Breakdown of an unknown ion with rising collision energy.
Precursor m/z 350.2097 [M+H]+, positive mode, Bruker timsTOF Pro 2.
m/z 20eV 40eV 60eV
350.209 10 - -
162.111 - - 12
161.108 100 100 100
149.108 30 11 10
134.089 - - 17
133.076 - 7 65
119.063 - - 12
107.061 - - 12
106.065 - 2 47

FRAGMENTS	161.108 C10H13N2+; 149.108 C9H13N2+; 133.076 C8H9N2+; 107.061 C6H7N2+
FORMULA	C19H23N7
SMILES	n1c(NCc2ccc(N3CCCC3)nc2)cncc1-n1nc(C)cc1C
